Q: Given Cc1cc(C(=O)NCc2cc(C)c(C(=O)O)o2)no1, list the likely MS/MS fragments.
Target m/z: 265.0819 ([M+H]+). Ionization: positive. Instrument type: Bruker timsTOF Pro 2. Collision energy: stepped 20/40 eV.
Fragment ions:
>30%: m/z 158.0596 139.0502 [C6H7N2O2+] 139.0410 [C7H7O3+] 111.0445 [C6H7O2+] 92.0580 83.0492 [C5H7O+]
CCS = 166.1
